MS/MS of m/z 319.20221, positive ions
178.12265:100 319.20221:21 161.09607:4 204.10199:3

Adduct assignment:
[M+H]+
Exact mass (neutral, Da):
318.1943
Assigned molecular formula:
C18H26N2O3
Product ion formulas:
204.10199 C12H14NO2+, 178.12265 C11H16NO+, 161.09607 C11H13O+
What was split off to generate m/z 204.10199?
C6H13NO
What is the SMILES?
COc1ccccc1C1CCN(C(=O)NC2CCC(O)CC2)C1
MS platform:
Orbitrap ID-X
CE:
NCE 20
